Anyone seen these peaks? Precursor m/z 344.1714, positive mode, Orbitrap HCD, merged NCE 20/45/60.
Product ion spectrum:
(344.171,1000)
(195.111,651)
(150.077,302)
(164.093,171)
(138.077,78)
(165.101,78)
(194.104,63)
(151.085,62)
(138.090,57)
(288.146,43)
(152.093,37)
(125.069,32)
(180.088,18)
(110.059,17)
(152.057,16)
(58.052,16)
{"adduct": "[M+H]+", "formula": "C17H21N5O3", "groups": "ketone, aniline nitrogen, benzene ring, morpholine", "smiles": "C1CN(c2nc(N)nc(COc3ccc(C(=O)CC)cc3)n2)CCO1"}
